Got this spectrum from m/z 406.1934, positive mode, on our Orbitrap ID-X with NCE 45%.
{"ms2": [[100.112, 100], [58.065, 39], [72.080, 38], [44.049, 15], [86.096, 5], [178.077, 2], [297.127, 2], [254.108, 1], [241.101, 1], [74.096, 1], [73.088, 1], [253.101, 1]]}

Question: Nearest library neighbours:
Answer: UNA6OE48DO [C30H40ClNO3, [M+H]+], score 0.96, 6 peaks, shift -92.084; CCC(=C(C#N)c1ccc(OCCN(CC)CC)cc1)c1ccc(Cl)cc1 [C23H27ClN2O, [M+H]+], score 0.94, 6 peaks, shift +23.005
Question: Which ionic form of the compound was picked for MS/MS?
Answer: [M+H]+
Question: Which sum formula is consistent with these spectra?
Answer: C26H28ClNO
Question: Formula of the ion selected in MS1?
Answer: C26H29ClNO+
Question: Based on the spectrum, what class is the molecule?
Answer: Stilbenes
Question: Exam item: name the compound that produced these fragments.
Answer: Enclomiphene
Question: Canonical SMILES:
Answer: CCN(CC)CCOc1ccc(C(=C(Cl)c2ccccc2)c2ccccc2)cc1
